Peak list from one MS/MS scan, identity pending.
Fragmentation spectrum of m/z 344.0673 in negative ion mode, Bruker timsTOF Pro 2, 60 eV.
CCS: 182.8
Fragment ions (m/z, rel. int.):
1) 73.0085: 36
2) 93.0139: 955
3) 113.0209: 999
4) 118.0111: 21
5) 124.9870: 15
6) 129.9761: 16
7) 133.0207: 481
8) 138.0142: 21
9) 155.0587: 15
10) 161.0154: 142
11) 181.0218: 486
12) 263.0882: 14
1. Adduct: [M-H]-
2. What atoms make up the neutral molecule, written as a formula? C17H13F2N3OS
3. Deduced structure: Cc1ccc(-c2nnc(NC(=O)c3ccc(F)cc3F)s2)c(C)c1
4. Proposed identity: N-[5-(2,4-dimethylphenyl)-1,3,4-thiadiazol-2-yl]-2,4-difluorobenzamide
